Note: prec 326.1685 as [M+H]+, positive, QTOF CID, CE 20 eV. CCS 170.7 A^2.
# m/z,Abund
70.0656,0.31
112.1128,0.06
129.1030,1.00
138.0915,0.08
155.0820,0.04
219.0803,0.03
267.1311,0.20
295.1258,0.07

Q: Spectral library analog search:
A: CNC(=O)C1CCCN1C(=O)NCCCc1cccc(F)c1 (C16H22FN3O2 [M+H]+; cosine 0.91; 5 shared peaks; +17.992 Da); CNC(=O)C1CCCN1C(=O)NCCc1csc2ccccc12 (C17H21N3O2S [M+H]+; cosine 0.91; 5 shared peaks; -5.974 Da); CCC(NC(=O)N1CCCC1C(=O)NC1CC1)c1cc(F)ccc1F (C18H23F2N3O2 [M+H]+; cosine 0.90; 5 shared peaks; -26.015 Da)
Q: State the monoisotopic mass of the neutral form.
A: 325.1602
Q: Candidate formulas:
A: C14H26F2NO3P (-1.9 ppm), C16H21F2N3O2 (+3.2 ppm), C11H24FN5O3S (+8.7 ppm); 29 CHNOPSFCl formulas within 10 ppm
Q: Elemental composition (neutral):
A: C16H21F2N3O2
Q: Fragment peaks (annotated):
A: 295.1258 C15H17F2N2O2+; 267.1311 C14H17F2N2O+; 138.0915 C8H12NO+; 129.1030 C6H13N2O+; 70.0656 C4H8N+
Q: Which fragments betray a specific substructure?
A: 70.0656 = pyrrolinium (proline/pyrrolidine immonium)
Q: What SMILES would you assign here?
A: CNC(=O)C1CCCN1C(=O)NCC(C)c1ccc(F)c(F)c1
